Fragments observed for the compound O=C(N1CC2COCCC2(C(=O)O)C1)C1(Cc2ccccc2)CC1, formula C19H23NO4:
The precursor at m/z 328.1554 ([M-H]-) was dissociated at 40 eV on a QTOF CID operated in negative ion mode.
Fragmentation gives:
1) 96.0816 (int. 2.1) C6H10N-
2) 97.0657 (int. 12.1) C6H9O-
3) 131.0858 (int. 10.9) C10H11-
4) 146.0613 (int. 2.2) C9H8NO-
5) 157.0659 (int. 2.1) C11H9O-
6) 174.0928 (int. 100.0) C11H12NO-
7) 186.0920 (int. 3.5) C12H12NO-
8) 214.1239 (int. 8.3) C14H16NO-
9) 228.1390 (int. 3.3) C15H18NO-
10) 254.1560 (int. 13.9) C17H20NO-
11) 266.1537 (int. 2.5) C18H20NO-
12) 284.1664 (int. 38.8) C18H22NO2-
13) 328.1565 (int. 4.5) C19H22NO4-
Ion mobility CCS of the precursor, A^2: 183.5
